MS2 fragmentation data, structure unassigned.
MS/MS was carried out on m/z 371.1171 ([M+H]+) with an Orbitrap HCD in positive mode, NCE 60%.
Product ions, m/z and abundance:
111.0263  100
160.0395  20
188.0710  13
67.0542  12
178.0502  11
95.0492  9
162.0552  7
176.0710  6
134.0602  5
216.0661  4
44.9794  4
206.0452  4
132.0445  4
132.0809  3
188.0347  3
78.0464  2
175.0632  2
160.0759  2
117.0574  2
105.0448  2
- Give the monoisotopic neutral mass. 370.1100
- Parent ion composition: C18H19N4O3S+
- Top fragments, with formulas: 111.0263 C6H7S+; 95.0492 C6H7O+
- Write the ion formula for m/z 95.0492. C6H7O+
- How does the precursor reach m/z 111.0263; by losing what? C12H12N4O3
- Which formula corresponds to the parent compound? C18H18N4O3S
- Determine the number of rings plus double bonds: 12
- Functional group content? amide; benzene ring; thiophene
- What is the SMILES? Cc1c(C(=O)NC(C)c2ccsc2)nnn1-c1ccc2c(c1)OCCO2
